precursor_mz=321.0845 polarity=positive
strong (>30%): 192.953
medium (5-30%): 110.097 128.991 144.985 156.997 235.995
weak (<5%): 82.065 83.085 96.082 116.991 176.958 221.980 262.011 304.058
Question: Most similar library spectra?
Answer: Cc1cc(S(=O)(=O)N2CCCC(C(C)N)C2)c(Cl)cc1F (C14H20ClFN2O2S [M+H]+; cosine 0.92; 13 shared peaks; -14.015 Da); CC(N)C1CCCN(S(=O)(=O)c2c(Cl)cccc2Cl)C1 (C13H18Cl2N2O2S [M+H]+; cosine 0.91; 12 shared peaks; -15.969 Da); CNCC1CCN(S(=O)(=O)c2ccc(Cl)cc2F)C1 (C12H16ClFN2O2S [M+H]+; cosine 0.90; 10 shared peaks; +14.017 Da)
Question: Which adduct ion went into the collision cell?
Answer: [M+H]+
Question: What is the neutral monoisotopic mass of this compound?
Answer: 320.0762
Question: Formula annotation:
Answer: C13H18ClFN2O2S
Question: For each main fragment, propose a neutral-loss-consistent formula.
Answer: 262.011 C10H10ClFNO2S+, 235.995 C8H8ClFNO2S+, 192.953 C6H3ClFO2S+, 128.991 C6H3ClF+, 110.097 C7H12N+
Question: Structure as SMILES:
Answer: CC(N)C1CCCN(S(=O)(=O)c2ccc(Cl)cc2F)C1
Question: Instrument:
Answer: Bruker timsTOF Pro 2
Question: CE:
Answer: 40 eV
Question: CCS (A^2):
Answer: 169.8
